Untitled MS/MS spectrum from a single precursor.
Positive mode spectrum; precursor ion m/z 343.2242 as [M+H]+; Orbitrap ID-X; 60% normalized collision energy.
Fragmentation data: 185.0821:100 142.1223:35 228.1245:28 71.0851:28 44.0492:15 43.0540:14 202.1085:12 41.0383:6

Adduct [M+H]+ -> M = 343.2242 - 1.0073 = 342.2169 Da
Of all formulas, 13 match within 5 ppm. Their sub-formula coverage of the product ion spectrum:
C18H26N6O +0.3 ppm, 100%
C14H31FN2O6 +0.9 ppm, 78%
C10H30N8O3S +2.2 ppm, 53%
The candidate C18H26N6O wins on explained fragment intensity; error +0.3 ppm, RDBE 9.
The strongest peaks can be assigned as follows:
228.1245 C12H14N5+, loss of C6H13NO
202.1085 C10H12N5+, loss of C8H15NO
185.0821 C10H9N4+, loss of C8H18N2O
142.1223 C8H16NO+, loss of C10H11N5
71.0851 C5H11+, loss of C13H16N6O
44.0492 C2H6N+, loss of C16H21N5O
43.0540 C3H7+, loss of C15H20N6O
Annotation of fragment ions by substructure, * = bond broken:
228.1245 *CCNc1ccc(Nc2cccc(C)n2)nn1
202.1085 *Nc1ccc(Nc2cccc(C)n2)nn1
185.0821 *c1ccc(Nc2cccc(C)n2)nn1
142.1223 *CCNC(=O)C(CC)CC
Hence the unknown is CCC(CC)C(=O)NCCNc1ccc(Nc2cccc(C)n2)nn1, corresponding to C18H26N6O.
